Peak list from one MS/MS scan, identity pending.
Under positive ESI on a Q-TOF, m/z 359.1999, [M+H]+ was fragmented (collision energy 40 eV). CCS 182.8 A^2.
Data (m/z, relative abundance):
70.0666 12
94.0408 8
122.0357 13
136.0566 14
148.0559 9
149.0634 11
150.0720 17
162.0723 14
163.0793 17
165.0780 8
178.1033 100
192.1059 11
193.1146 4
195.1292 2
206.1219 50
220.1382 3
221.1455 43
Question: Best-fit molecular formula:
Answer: C18H23FN6O
Question: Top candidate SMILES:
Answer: CC(NC(=O)c1nccnc1N)c1cc(F)ccc1N1CCN(C)CC1
